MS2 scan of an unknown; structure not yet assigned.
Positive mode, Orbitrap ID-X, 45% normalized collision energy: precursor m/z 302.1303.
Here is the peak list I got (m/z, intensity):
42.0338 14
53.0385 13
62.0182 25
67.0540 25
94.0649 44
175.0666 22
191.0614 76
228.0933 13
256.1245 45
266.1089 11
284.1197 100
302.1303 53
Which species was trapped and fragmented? [M+H]+
Give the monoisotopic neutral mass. 301.1227
What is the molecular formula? C16H16FN3O2
Can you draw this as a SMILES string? O=C(O)C1CCCN(c2ccc(-c3ccc(F)cc3)nn2)C1
Annotated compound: 1-[6-(4-fluorophenyl)pyridazin-3-yl]piperidine-3-carboxylic acid
